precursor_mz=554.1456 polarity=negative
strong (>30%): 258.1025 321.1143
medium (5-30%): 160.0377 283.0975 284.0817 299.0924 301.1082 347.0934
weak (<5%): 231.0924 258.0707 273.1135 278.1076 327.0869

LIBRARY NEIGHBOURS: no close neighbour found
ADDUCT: [M+HCOO]-
CANDIDATE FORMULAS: C26H19F4N5O2 (-0.2 ppm), C20H21F2N7O7 (+0.7 ppm), C15H24F5N7O5S (-1.1 ppm), C15H30ClF6N5OS2 (-2.1 ppm), C16H29Cl2F3N7O2P (+4.8 ppm); 204 CHNOPSFCl formulas within 5 ppm
FORMULA: C26H19F4N5O2
SMILES: Cc1cnc(-c2ccc(-c3ccc(NC(=O)Nc4cccc(C(F)(F)F)c4)cc3F)c3c2C(=O)NC3)[nH]1
INSTRUMENT: Orbitrap ID-X
COLLISION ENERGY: NCE 60%
